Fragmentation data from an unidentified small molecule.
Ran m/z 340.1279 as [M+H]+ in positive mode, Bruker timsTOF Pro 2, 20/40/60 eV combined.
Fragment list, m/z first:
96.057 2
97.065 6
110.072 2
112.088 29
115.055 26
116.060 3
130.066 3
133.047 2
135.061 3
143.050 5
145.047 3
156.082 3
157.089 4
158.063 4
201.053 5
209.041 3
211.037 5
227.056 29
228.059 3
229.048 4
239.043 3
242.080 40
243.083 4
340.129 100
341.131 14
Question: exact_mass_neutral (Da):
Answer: 339.1195
Question: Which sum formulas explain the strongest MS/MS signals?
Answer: 242.080 C12H11F3NO+, 229.048 C11H8F3O2+, 227.056 C11H8F3NO+, 211.037 C11H6F3O+, 201.053 C10H8F3O+, 157.089 C11H11N+, 112.088 C5H10N3+
Question: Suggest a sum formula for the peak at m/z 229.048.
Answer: C11H8F3O2+
Question: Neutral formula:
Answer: C16H16F3N3O2
Question: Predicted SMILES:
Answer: CN(C(=O)C1CC1c1ccc(OC(F)(F)F)cc1)c1ccnn1C
